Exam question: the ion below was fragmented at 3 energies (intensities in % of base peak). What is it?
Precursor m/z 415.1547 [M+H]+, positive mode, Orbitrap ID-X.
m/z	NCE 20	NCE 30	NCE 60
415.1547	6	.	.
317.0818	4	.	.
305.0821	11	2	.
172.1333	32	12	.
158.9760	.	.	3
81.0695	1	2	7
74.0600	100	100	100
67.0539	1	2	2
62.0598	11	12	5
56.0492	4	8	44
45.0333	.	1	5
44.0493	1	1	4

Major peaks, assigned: 305.0821 C13H19Cl2N2O2+; 172.1333 C9H18NO2+; 74.0600 C3H8NO+; 56.0492 C3H6N+
Elemental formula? C20H28Cl2N2O3
Predicted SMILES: CC(C)(CNC(=O)N1CCOC2(CCOCC2)CC1)c1ccc(Cl)c(Cl)c1
